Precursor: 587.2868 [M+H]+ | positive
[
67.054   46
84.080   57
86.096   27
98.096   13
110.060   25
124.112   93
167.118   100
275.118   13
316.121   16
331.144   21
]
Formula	C33H38N4O6
Precursor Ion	C33H39N4O6+
Class	Camptothecins
Np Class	Alkaloids > Tryptophan alkaloids > Pyrroloquinoline alkaloids
Groups	lactone, alcohol, tertiary amine, carbamate, benzene ring, pyridine, piperidine
Name	irinotecan
Smiles	CCC1(O)C(=O)OCc2c1cc1n(c2=O)Cc2c-1nc1ccc(OC(=O)N3CCC(N4CCCCC4)CC3)cc1c2CC
Instrument	Orbitrap ID-X
Collision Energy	NCE 60
